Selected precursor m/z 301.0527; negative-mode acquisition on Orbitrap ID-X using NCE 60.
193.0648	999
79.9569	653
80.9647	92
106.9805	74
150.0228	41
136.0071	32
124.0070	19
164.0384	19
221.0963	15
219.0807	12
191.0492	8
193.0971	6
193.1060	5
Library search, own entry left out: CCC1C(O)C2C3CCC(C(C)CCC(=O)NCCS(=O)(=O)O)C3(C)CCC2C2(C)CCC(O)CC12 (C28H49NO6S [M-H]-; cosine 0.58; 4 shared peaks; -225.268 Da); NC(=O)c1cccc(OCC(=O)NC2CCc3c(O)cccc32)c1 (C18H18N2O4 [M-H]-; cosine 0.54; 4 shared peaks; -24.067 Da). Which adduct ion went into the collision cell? [M-H]-. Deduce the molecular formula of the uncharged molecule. C8H18N2O6S2. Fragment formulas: 193.0648 C6H13N2O3S-, 150.0228 C4H8NO3S-, 136.0071 C3H6NO3S-, 106.9805 C2H3O3S-, 80.9647 HO3S-, 79.9569 O3S-. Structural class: Diazinanes / Piperazines. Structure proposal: O=S(=O)(O)CCN1CCN(CCS(=O)(=O)O)CC1. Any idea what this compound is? PIPES.
